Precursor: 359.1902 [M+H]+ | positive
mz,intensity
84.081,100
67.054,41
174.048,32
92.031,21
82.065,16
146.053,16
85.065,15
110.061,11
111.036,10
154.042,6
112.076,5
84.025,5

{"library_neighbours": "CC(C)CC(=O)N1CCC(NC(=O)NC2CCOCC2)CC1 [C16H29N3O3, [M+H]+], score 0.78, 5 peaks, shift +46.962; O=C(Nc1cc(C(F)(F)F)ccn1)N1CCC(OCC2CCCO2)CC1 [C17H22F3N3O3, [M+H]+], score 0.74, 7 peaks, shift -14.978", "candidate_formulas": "C16H33ClFO3P (-3.0 ppm), C16H24F2N4O3 (+3.6 ppm), C9H21F3N10O2 (+7.9 ppm); 55 CHNOPSFCl formulas within 10 ppm", "formula": "C16H24F2N4O3", "smiles": "C1CCOC1COC1CCN(C(=O)Nc2cnn(CC(F)F)c2)CC1", "instrument": "Bruker timsTOF Pro 2", "collision_energy": "60 eV", "ccs": "178.4"}
